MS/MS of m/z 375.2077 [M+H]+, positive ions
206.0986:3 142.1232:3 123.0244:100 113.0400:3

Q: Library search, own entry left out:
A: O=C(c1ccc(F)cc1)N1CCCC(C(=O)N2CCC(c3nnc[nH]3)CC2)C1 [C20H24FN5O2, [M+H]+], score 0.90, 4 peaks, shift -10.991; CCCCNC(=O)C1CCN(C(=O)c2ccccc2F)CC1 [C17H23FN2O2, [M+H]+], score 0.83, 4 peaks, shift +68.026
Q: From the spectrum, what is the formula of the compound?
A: C21H27FN2O3
Q: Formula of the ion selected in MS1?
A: C21H28FN2O3+
Q: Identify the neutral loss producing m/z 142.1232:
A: C13H12FNO2
Q: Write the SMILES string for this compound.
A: O=C(c1ccc(F)cc1)N1CCCC(C(=O)N2CCOC3CCCCC32)C1
Q: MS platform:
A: Orbitrap ID-X
Q: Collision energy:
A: NCE 60%
